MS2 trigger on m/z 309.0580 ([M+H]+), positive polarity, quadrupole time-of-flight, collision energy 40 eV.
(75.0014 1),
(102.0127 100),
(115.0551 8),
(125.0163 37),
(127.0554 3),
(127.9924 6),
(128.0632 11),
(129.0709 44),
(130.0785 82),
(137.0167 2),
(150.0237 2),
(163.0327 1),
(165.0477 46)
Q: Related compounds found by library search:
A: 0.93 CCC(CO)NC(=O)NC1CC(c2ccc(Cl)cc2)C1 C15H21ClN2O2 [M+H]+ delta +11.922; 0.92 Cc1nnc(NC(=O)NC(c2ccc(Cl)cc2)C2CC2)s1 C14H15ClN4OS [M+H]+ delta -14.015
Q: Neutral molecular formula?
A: C13H13ClN4OS
Q: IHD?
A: 9
Q: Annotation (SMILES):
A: O=C(Nc1nncs1)NC(c1ccc(Cl)cc1)C1CC1
